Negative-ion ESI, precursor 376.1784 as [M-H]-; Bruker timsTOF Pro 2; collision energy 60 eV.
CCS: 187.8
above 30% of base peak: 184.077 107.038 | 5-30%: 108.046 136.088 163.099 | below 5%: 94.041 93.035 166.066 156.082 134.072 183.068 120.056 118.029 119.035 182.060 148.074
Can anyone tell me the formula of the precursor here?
C21H22N5O2-
Formula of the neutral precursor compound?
C21H23N5O2
Putative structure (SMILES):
O=C(CN1CCCC(c2nnc[nH]2)C1)Nc1ccccc1Oc1ccccc1
